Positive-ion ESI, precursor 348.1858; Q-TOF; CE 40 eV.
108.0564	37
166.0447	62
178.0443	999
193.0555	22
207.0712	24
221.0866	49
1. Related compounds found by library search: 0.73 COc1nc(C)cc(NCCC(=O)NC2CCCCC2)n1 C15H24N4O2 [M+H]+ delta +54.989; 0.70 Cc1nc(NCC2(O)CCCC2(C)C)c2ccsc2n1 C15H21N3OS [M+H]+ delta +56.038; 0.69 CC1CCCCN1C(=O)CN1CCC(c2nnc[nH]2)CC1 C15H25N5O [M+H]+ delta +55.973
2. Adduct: [M+H]+
3. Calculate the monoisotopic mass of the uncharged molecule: 347.1780
4. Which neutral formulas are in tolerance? C11H24F3N5O4 (+1.4 ppm), C17H25N5OS (+1.6 ppm), C19H23F2N3O (-6.9 ppm), C11H25ClF3N7 (-7.7 ppm), C14H26ClF4N3 (+9.8 ppm); 36 CHNOPSFCl formulas within 10 ppm
5. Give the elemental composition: C17H25N5OS
6. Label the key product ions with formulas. 221.0866 C10H13N4S+, 178.0443 C8H8N3S+, 166.0447 C7H8N3S+
7. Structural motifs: secondary amine; tertiary amine; pyrazole; thiazole
8. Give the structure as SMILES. n1c(CN2CCNCCC23CCOCC3)csc1-c1ccn(C)n1
